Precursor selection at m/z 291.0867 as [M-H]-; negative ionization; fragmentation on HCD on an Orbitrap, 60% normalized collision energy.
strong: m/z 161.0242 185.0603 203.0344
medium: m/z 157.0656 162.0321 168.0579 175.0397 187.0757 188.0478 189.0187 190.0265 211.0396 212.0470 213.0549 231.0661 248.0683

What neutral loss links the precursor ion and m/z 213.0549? C2H6O3. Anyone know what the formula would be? C15H16O6. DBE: 8. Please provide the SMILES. COc1cc(O)c2c(c1)C1=CC(O)C(O)CC1(C)OC2=O. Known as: Altenuene.
